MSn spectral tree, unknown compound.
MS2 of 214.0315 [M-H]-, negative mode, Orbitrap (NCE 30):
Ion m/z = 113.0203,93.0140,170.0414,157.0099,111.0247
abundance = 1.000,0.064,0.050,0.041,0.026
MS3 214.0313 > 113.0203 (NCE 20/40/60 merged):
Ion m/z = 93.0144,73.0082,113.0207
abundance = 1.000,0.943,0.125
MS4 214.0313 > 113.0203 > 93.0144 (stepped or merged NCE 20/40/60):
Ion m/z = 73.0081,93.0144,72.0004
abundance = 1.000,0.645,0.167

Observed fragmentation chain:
C9H6F2NO3- -(C3H3NO3)-> C6H3F2- -(FH)-> C6H2F-
{"formula": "C9H7F2NO3", "smiles": "O=C(O)CNC(=O)c1cc(F)cc(F)c1"}
